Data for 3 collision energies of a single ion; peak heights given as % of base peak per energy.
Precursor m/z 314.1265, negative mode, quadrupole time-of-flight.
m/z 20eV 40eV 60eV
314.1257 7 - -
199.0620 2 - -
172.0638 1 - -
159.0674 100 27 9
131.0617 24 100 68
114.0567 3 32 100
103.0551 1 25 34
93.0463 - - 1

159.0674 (C8H7N4-) dominates at low energy and 114.0567 (C5H8NO2-) at high energy.
Adduct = [M-H]-
Fragments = 159.0674 C8H7N4-; 114.0567 C5H8NO2-
Formula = C15H17N5O3
Smiles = Cc1ccc(-c2nnn(CC(=O)N3CCCC3C(=O)O)n2)cc1
